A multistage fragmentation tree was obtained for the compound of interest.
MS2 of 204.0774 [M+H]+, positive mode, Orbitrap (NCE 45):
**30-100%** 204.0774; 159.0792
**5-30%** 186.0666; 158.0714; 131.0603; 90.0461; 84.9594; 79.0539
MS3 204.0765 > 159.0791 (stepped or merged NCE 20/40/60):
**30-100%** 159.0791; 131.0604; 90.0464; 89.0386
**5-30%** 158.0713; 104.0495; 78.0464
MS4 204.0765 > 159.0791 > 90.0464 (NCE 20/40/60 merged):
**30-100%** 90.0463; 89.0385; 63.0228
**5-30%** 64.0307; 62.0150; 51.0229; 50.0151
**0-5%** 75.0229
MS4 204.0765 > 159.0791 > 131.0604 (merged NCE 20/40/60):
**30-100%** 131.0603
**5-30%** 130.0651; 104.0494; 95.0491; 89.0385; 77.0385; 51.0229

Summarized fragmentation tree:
C10H10N3O2+ -(CHO2)-> C9H9N3+ -(C2H3N3)-> C7H6+
C10H10N3O2+ -(CHO2)-> C9H9N3+ -(CH2N)-> C8H7N2+
{"formula": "C10H9N3O2", "smiles": "O=C(O)Cc1ccc(-n2cnnc2)cc1"}
